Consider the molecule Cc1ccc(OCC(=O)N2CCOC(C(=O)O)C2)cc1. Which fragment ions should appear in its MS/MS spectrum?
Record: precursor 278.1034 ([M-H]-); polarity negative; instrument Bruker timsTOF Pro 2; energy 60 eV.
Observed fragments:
Mass I(rel) Ion
132.081 4 C9H10N-
130.066 4 C9H8N-
130.051 6 C5H8NO3-
107.050 100 C7H7O-
106.043 8 C7H6O-
105.035 5 C7H5O-
77.039 5 C6H5-
Collision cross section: 166.9
